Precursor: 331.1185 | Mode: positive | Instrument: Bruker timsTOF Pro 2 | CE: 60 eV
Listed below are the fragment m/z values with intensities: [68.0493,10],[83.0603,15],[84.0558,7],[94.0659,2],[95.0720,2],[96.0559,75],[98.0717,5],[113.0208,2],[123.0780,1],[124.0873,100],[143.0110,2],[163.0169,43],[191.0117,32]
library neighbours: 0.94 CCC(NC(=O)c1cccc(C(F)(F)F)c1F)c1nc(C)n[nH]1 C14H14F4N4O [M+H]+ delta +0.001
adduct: [M+H]+
candidate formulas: C9H20F2N6OS2 (+1.3 ppm), C14H14F4N4O (+2.6 ppm), C15H10N10 (+6.8 ppm), C11H18F4N4OS (-7.6 ppm), C13H22ClF3N2S (-9.7 ppm); 67 CHNOPSFCl formulas within 10 ppm
formula: C14H14F4N4O
fragments: 191.0117 C8H3F4O+; 163.0169 C7H3F4+; 124.0873 C6H10N3+; 96.0559 C4H6N3+; 68.0493 C4H6N+
rdbe: 8
groups: amide, benzene ring, trifluoromethyl, aryl fluoride
smiles: Fc1ccc(C(F)(F)F)cc1C(=O)NC(CC)c1nc(C)n[nH]1
